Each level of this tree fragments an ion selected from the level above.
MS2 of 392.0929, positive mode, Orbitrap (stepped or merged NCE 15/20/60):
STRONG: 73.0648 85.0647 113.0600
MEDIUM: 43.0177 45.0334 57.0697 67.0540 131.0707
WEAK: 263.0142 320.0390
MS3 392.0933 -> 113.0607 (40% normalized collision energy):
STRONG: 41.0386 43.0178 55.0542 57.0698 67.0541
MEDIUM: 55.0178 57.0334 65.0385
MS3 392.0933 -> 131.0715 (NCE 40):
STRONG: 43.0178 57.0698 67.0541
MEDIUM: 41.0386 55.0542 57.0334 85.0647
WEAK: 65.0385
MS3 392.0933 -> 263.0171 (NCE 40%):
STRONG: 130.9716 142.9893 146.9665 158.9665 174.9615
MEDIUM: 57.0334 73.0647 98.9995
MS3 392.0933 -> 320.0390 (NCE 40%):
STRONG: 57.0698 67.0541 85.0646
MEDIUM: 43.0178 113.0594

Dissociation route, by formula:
C16H23ClNO6S+ -(C10H14ClNO4S)-> C6H9O2+
{"adduct": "[M+H]+", "formula": "C16H22ClNO6S", "smiles": "COCC(C)Oc1ccc(Cl)cc1S(=O)(=O)NC(=O)C1CCCOC1"}
